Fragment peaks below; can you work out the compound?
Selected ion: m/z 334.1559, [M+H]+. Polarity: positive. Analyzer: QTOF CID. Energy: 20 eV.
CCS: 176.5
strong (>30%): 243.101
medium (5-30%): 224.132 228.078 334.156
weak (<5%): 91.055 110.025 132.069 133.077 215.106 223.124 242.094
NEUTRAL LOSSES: C7H8 (toluene) to 242.094
FORMULA: C20H19N3O2
SMILES: Cc1ocnc1C(=O)N1CCN(Cc2ccccc2)c2ccccc21
